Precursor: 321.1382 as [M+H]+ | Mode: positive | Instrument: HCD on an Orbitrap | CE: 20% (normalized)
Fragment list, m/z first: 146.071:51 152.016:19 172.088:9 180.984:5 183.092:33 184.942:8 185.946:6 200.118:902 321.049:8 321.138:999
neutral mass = 320.1307
formula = C15H20N4O2S
fragments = 200.118 C12H14N3+, 183.092 C12H11N2+, 146.071 C8H8N3+
smiles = S(=O)(=O)(NC1CCCN(c2nc(C)ccc2C#N)C1)C1CC1
